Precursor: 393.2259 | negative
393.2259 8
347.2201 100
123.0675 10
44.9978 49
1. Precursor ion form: [M+HCOO]-
2. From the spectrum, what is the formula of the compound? C17H28N6O2
3. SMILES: O=C(NCC1(N2CCOCC2)CCCCC1)N1CCn2cnnc2C1
4. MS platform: Orbitrap ID-X
5. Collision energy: NCE 15
